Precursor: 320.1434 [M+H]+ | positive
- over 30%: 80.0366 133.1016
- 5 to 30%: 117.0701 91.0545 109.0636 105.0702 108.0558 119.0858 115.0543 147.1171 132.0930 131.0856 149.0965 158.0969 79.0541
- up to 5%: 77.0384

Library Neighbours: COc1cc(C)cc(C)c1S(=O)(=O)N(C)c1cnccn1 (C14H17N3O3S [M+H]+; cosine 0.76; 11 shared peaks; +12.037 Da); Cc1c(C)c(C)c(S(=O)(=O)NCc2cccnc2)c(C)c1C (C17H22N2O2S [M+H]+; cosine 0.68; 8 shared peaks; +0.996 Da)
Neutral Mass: 319.1354
Formula: C16H21N3O2S
Diagnostic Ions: 77.0384 = phenyl
Groups: sulfonamide, benzene ring
Smiles: Cc1c(C)c(C)c(S(=O)(=O)N(C)c2cnccn2)c(C)c1C
Instrument: Bruker timsTOF Pro 2
Collision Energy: 60 eV
Ccs: 177.4
